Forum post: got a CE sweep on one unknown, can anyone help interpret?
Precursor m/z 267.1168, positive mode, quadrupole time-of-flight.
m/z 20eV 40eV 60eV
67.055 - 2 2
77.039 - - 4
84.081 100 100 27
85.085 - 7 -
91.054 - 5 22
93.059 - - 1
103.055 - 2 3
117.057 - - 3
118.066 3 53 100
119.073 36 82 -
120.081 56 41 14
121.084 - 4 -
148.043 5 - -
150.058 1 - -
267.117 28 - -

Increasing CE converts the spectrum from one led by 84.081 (C5H10N+) to one led by 118.066 (C8H8N+).
Which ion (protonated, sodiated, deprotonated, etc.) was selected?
[M+H]+
MS2 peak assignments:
120.081 C8H10N+; 119.073 C8H9N+; 118.066 C8H8N+; 91.054 C7H7+; 84.081 C5H10N+
Give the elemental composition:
C13H18N2O2S
Any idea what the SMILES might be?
O=S(=O)(C1CCCNC1)N1CCc2ccccc21
